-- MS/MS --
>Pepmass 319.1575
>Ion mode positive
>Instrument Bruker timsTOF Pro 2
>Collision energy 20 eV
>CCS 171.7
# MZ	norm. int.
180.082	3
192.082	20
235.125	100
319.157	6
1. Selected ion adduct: [M+H]+
2. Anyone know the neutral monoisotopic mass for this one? 318.1492
3. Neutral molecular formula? C16H19FN4O2
4. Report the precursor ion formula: C16H20FN4O2+
5. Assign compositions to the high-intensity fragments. 235.125 C13H16FN2O+, 192.082 C11H11FNO+
6. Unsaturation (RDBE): 9
7. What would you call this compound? 1-(4-fluorobenzoyl)-4-[(5-methyl-1,3,4-oxadiazol-2-yl)methyl]-1,4-diazepane
8. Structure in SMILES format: Cc1nnc(CN2CCCN(C(=O)c3ccc(F)cc3)CC2)o1
